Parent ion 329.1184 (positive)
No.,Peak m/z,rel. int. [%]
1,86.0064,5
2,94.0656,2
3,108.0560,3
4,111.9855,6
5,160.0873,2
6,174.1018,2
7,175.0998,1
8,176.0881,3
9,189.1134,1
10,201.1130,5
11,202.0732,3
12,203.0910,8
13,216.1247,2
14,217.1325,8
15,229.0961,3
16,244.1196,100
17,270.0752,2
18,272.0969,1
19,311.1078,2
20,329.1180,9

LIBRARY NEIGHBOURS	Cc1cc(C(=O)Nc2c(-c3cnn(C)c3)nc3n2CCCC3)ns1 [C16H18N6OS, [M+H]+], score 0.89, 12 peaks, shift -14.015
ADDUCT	[M+H]+
FORMULA	C15H16N6OS
FRAGMENTS	244.1196 C12H14N5O+, 202.0732 C9H8N5O+, 201.1130 C11H13N4+, 111.9855 C4H2NOS+, 86.0064 C3H4NS+
GROUPS	amide, imidazole, pyrazole, thiazole
SMILES	Cn1cc(-c2nc3n(c2NC(=O)c2cscn2)CCCC3)cn1
INSTRUMENT	Bruker timsTOF Pro 2
COLLISION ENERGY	40 eV
CCS	179.4
